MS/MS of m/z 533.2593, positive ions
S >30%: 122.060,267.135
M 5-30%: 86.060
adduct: [2M+H]+
neutral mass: 266.1267
formula: C13H18N2O4
smiles: Cc1ccc(C(=O)N2CCOCC2CC(=O)O)n1C
instrument: Bruker timsTOF Pro 2
collision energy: 20/40/60 eV combined
ccs: 213.4
